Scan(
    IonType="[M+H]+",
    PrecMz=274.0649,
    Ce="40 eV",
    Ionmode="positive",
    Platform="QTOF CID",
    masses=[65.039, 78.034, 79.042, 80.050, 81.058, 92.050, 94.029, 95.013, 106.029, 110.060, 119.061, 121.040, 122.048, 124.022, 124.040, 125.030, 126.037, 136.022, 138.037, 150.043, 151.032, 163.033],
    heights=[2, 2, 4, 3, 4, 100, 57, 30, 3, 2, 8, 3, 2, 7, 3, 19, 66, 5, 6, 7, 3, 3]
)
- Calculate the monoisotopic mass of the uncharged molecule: 273.0572
- Write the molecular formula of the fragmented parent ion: C13H12N3O2S+
- Key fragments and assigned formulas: 150.043 C7H6N2O2+, 126.037 C6H8NS+, 125.030 C6H7NS+, 124.022 C6H6NS+, 92.050 C6H6N+
- Suggest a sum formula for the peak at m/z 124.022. C6H6NS+
- Lost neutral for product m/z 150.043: C6H6NS
- Identify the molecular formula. C13H11N3O2S
- How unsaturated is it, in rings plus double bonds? 10
- What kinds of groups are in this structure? thioether; pyridine; furan
- Compound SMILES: Cc1cccnc1SCc1noc(-c2ccco2)n1
